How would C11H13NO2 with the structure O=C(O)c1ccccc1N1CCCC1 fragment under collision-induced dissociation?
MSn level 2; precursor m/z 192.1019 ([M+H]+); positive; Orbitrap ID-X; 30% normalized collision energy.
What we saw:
large, > 30 %: 174.0911 [C11H12NO+]	156.0804 [C11H10N+] | medium, 5–30 %: 192.1017 [C11H14NO2+]	129.0695 [C10H9+]
